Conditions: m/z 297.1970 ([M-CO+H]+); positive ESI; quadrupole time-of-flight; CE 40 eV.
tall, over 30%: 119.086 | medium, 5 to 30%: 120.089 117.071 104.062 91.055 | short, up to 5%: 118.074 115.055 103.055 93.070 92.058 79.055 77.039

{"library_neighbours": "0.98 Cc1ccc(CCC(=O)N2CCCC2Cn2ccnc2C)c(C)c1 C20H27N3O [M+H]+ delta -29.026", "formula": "C20H24N2O2", "diagnostic_ions": "91.055 = benzyl/tropylium; 77.039 = phenyl", "groups": "amide, tertiary amine, benzene ring, piperazine, furan", "smiles": "O=C(C1CC(c2ccccc2)C1)N1CCN(Cc2ccco2)CC1"}
